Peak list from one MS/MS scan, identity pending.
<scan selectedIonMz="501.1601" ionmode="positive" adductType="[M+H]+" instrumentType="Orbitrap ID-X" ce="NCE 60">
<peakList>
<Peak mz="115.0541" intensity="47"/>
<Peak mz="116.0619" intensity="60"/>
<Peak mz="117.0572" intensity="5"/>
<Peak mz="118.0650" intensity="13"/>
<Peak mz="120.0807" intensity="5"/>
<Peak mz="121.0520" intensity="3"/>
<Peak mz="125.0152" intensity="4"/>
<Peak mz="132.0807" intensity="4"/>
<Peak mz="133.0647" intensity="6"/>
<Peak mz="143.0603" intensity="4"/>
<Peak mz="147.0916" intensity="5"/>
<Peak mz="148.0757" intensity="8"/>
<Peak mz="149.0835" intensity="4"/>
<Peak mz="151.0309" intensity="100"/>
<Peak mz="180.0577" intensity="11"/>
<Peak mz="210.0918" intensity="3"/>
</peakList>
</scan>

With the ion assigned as [M+H]+, the free molecule has mass 501.1601 - 1.0073 = 500.1528.
Taking C26H29ClN2O4S from the 226 candidates at 5 ppm (-1.7 ppm error, RDBE 13).
Key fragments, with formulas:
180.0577 C10H11ClN+, loss of C16H19NO4S
151.0309 C9H8Cl+, loss of C17H22N2O4S
148.0757 C9H10NO+, loss of C17H20ClNO3S
133.0647 C9H9O+, loss of C17H21ClN2O3S
118.0650 C8H8N+, loss of C18H22ClNO4S
116.0619 C9H8+, loss of C17H22ClN2O4S
115.0541 C9H7+, loss of C17H23ClN2O4S
Substructures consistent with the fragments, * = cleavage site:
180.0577 *N(C)CC=Cc1ccc(Cl)cc1
151.0309 *CC=Cc1ccc(Cl)cc1
148.0757 *Cc1ccccc1N(*)CCO
118.0650 *c1ccccc1CN(*)C
The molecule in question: kn-93 (C26H29ClN2O4S), SMILES COc1ccc(S(=O)(=O)N(CCO)c2ccccc2CN(C)CC=Cc2ccc(Cl)cc2)cc1.
